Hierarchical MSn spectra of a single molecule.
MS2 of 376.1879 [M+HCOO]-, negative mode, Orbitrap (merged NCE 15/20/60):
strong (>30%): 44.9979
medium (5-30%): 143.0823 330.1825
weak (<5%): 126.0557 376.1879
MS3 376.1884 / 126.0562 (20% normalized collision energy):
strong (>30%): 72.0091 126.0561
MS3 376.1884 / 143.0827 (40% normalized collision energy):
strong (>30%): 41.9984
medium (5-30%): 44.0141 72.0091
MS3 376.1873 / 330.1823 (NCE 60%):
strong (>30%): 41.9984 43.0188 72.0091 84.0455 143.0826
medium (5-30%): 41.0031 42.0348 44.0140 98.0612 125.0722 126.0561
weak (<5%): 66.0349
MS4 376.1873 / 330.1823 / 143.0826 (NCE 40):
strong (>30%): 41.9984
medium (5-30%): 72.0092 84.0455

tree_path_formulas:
C19H26N3O5-, minus C13H18N2O3 gives C6H8NO2-
C19H26N3O5-, minus C13H15NO3 gives C6H11N2O2-
C19H26N3O5-, minus CH2O2 gives C18H24N3O3-, minus C12H13NO gives C6H11N2O2-
Question: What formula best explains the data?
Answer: C18H25N3O3
Question: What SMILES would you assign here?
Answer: Cc1ccc2c(c1)C(NC(=O)NCC1CCC(C(N)=O)O1)C(C)C2
